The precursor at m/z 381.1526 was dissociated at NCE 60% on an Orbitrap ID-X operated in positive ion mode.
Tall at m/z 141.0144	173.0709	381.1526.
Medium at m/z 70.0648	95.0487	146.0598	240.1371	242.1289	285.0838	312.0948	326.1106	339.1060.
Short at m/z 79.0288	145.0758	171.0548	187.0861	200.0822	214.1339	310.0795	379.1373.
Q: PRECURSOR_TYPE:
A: [M+H]+
Q: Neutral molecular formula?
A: C21H18F2N4O
Q: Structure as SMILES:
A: O=C(Nc1ccc(-c2ccc(N3CCCC3)nn2)cc1)c1ccc(F)cc1F
